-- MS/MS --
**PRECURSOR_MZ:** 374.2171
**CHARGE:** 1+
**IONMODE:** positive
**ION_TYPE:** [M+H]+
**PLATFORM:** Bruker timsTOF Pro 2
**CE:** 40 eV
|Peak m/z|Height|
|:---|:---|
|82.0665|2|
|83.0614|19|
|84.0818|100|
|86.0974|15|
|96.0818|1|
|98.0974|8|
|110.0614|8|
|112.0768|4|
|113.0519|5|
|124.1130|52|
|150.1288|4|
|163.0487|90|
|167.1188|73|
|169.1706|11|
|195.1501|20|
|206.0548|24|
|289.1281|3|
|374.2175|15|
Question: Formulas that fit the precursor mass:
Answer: C13H32ClN5O5 (+1.7 ppm), C17H26F3N5O (+2.4 ppm), C16H34ClF2N3S (-8.5 ppm), C17H31F4NOS (+9.6 ppm); 43 CHNOPSFCl formulas within 10 ppm
Question: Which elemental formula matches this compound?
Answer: C17H26F3N5O
Question: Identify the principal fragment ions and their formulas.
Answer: 206.0548 C7H7F3N3O+; 195.1501 C11H19N2O+; 167.1188 C9H15N2O+; 163.0487 C6H6F3N2+; 124.1130 C8H14N+; 86.0974 C5H12N+; 84.0818 C5H10N+; 83.0614 C4H7N2+
Question: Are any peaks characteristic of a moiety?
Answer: 84.0818 = tetrahydropyridinium (piperidine type)
Question: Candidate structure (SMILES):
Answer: Cn1cc(C(NC(=O)N2CCC(N3CCCCC3)CC2)C(F)(F)F)cn1
